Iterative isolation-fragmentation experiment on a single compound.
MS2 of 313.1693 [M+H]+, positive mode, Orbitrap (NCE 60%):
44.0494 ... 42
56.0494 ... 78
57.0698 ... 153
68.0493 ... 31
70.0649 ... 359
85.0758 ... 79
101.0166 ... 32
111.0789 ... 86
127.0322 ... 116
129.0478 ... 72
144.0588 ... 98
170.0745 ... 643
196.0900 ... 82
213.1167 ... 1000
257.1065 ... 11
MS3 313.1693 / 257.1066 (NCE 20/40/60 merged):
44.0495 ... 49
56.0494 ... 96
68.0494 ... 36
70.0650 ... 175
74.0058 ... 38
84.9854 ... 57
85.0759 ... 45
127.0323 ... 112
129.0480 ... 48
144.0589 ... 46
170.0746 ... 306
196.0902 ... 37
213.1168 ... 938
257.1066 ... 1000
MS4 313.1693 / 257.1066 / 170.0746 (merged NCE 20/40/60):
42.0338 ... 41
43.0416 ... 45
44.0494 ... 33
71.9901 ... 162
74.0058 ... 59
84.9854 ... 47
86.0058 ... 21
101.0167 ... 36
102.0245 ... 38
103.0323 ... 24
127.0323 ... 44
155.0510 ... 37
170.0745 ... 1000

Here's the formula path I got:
C14H25N4O2S+, minus C4H8 gives C10H17N4O2S+, minus C3H5NO2 gives C7H12N3S+
Formula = C14H24N4O2S
Smiles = CC(C)c1nnc(N2CCN(C(=O)OC(C)(C)C)CC2)s1
